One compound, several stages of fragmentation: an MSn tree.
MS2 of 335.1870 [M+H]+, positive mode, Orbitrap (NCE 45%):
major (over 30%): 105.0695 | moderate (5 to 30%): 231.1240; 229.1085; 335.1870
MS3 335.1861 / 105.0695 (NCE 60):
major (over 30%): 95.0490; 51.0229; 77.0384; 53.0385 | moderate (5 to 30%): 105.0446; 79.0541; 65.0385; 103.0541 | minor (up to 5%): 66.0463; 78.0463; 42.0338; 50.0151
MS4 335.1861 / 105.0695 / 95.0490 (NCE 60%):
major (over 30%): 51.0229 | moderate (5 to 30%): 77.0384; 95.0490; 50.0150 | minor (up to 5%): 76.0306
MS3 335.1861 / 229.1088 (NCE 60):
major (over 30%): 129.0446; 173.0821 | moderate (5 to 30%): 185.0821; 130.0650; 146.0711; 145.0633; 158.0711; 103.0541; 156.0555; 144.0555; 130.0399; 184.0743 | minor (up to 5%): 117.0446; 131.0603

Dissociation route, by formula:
C20H23N4O+, minus C12H14N4O gives C8H9+
C20H23N4O+, minus C8H10 gives C12H13N4O+
formula: C20H22N4O
smiles: c1(N2CCOCC2)nnc(NCc2ccc(C)cc2)c2ccccc12
name: N-[(4-METHYLPHENYL)METHYL]-4-(MORPHOLIN-4-YL)PHTHALAZIN-1-AMINE
